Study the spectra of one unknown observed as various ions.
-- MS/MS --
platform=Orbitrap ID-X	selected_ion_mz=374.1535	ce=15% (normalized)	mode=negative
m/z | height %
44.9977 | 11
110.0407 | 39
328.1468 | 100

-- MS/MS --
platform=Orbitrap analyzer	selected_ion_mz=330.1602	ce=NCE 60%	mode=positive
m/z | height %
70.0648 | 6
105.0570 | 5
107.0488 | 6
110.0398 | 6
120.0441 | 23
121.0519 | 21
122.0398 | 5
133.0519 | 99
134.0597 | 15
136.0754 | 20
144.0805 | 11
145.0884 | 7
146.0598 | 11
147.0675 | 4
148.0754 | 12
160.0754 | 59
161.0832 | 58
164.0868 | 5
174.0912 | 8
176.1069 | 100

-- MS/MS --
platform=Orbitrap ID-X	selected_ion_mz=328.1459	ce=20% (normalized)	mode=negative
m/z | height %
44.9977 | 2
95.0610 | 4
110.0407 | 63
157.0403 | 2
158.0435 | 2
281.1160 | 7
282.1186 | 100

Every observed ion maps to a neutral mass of 329.1553 from 374.1535 as [M+HCOO]-; 329.1529 from 330.1602 as [M+H]+; 329.1532 from 328.1459 as [M-H]-.
FORMULA: C18H20FN3O2
FRAGMENTS: from the [M+H]+ precursor, 176.1069 C11H14NO+; 161.0832 C10H11NO+; 160.0754 C10H10NO+; 133.0519 C8H7NO+; 120.0441 C7H6NO+
SMILES: COc1ccccc1N1CCC(NC(=O)Nc2cccc(F)c2)C1
